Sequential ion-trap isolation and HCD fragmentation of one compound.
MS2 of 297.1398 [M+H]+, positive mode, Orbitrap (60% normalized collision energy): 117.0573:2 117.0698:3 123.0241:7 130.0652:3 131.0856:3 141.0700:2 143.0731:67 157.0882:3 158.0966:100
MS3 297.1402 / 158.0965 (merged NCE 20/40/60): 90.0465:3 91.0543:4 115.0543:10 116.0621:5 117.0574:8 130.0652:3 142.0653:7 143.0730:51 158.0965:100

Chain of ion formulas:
C18H18FN2O+, minus C7H6FNO gives C11H12N+
{"formula": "C18H17FN2O", "smiles": "Cc1[nH]c2ccccc2c1CCNC(=O)c1ccccc1F"}
